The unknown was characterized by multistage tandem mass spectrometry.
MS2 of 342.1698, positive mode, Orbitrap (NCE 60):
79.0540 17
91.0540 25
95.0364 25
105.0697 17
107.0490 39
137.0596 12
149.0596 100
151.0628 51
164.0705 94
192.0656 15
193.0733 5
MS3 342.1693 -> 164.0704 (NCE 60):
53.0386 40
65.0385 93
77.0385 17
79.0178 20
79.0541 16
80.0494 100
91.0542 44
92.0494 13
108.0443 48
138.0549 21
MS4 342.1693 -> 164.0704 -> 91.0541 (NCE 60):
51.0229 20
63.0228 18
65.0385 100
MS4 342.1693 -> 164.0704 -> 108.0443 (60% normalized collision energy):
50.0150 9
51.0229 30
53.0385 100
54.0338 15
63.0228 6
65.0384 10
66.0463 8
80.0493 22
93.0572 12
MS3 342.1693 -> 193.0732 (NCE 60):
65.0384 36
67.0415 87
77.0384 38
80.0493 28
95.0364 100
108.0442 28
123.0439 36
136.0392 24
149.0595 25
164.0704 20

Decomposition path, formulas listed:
C20H24NO4+ -(C11H14O2)-> C9H10NO2+ -(C2H3NO2)-> C7H7+
C20H24NO4+ -(C11H14O2)-> C9H10NO2+ -(C3H4O)-> C6H6NO+
C20H24NO4+ -(C10H13O)-> C10H11NO3+
How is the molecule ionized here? [M+H]+
Q: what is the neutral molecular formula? C20H23NO4
Proposed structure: CCC(C)c1ccc(OCC(=O)Nc2ccc3c(c2)OCCO3)cc1
Which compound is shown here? 2-(4-sec-butylphenoxy)-N-(2,3-dihydro-1,4-benzodioxin-6-yl)acetamide
